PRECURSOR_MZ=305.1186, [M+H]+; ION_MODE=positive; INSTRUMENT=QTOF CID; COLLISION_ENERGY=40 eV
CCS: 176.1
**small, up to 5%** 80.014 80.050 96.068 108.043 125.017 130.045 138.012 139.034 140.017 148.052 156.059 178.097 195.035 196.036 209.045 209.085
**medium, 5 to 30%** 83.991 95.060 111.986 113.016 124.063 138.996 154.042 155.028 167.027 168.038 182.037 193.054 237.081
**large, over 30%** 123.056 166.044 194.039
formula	C13H16N6OS
smiles	CCc1nn2c(=O)cc(CNCCn3cccn3)nc2s1
